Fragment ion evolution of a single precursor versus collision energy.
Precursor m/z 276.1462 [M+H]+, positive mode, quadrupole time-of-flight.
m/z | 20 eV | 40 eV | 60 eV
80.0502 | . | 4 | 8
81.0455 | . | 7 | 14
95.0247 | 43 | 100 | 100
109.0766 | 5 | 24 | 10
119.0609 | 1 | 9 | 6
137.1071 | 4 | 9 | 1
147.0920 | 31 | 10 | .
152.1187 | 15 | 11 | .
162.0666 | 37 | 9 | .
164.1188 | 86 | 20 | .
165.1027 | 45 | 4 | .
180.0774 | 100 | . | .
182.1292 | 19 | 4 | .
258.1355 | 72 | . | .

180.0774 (C8H10N3O2+) rules the low-energy spectrum, and 95.0247 (C4H3N2O+) rules the high-energy one.
FRAGMENTS: 258.1355 C13H16N5O+, 182.1292 C9H16N3O+, 180.0774 C8H10N3O2+, 165.1027 C9H13N2O+, 164.1188 C9H14N3+, 162.0666 C8H8N3O+, 152.1187 C8H14N3+, 147.0920 C9H11N2+
FORMULA: C13H17N5O2
SMILES: CCn1cc(C2OCCC2NC(=O)c2cc[nH]n2)cn1
